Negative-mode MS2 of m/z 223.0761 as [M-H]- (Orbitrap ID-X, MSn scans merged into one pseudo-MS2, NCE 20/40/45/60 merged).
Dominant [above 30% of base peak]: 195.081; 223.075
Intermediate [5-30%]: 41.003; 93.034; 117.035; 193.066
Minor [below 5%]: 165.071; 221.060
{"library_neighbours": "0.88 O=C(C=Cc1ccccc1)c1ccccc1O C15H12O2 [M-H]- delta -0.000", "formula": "C15H12O2", "neutral_losses": "CO (carbon monoxide) to 195.081", "smiles": "O=C(C=Cc1ccccc1O)c1ccccc1", "name": "2-Hydroxychalcone"}
